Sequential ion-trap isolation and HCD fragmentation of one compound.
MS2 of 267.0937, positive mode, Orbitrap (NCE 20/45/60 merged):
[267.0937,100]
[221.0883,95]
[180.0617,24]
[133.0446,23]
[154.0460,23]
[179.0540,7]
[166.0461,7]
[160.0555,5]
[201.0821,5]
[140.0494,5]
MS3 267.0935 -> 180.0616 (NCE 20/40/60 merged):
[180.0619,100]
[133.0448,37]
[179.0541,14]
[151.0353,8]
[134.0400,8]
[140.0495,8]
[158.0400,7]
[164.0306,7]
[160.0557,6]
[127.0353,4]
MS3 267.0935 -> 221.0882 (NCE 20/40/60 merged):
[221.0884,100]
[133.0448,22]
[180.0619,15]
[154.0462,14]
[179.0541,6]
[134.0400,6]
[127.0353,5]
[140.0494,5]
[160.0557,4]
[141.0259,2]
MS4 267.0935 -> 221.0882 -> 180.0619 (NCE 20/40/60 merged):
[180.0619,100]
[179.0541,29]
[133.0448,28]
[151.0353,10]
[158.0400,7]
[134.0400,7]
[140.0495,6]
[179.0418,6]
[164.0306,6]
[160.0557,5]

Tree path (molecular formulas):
C13H13F2N2O2+ -(CH2O2)-> C12H11F2N2+ -(C2H3N)-> C10H8F2N+
Adduct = [M+H]+
Formula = C13H12F2N2O2
Smiles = Cc1nn(-c2ccc(F)cc2F)c(C)c1CC(=O)O
